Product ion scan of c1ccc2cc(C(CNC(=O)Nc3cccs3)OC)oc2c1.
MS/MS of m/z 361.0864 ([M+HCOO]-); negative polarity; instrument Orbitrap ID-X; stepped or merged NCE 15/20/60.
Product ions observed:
+++ above 30% of base peak at m/z 315.0799, 41.9980.
++ 5-30% at m/z 158.0602, 141.0121, 131.0494, 98.0064, 44.9977.
